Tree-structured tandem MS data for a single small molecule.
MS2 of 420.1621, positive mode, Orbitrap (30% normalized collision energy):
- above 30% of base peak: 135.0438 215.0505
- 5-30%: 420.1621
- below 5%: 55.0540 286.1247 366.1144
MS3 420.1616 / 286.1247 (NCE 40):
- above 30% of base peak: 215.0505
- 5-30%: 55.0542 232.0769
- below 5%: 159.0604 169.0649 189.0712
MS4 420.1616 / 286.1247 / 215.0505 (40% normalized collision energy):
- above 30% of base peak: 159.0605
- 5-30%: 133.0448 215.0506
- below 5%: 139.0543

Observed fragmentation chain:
C25H23FNO4+, minus C8H6O2 gives C17H17FNO2+, minus C4H9N gives C13H8FO2+
What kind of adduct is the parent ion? [M+H]+. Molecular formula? C25H22FNO4. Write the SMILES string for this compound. O=C(O)c1ccc(CN(CC2CC2)C(=O)c2ccc(Oc3ccccc3F)cc2)cc1.
